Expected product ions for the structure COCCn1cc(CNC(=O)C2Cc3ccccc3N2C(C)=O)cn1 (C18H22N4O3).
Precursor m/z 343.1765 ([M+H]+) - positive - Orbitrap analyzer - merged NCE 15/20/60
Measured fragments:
strong (>30%): 139.0863 [C7H11N2O+]
medium (5-30%): 59.0489 [C3H7O+] 81.0444 [C4H5N2+] 118.0649 [C8H8N+]
weak (<5%): 127.0863 [C6H11N2O+] 160.0755 [C10H10NO+] 95.0601 [C5H7N2+] 188.0705 [C11H10NO2+]
